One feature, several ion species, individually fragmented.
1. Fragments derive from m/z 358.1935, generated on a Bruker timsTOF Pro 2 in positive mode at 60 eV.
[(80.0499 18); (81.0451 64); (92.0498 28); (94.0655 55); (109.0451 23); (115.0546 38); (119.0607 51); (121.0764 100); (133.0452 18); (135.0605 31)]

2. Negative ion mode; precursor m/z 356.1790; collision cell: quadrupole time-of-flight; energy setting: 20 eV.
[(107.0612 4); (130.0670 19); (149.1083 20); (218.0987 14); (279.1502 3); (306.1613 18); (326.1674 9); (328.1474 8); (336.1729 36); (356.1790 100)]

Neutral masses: 357.1862 from 358.1935 as [M+H]+; 357.1863 from 356.1790 as [M-H]-.
Candidate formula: C20H24FN3O2
Determine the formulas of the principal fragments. from the [M-H]- precursor, 336.1729 C20H22N3O2-, 326.1674 C19H21FN3O-, 306.1613 C19H20N3O-, 218.0987 C13H13FNO-, 149.1083 C9H13N2-
Write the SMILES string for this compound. Fc1ccccc1C1CC1NC(=O)C1CCOC1c1ccnn1C(C)C
